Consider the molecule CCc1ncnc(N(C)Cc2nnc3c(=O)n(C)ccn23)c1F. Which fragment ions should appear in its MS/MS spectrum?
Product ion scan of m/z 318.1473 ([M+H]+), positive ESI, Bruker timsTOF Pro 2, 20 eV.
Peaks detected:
163.063:132[C7H7N4O+] 168.094:176[C8H11FN3+] 193.090:118 194.097:124 298.142:999[C14H16N7O+] 318.148:874[C14H17FN7O+]
